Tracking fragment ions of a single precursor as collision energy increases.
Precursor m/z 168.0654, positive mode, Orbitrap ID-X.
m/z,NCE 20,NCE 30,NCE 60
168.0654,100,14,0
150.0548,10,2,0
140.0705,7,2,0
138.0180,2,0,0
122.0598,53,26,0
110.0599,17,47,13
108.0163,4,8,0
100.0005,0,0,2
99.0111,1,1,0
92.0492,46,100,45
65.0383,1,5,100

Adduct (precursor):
[M+H]+
Label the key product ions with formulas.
122.0598 C7H8NO+; 110.0599 C6H8NO+; 92.0492 C6H6N+
What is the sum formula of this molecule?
C8H9NO3
Compound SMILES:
Cc1cnc(C(=O)O)c(OC)c1
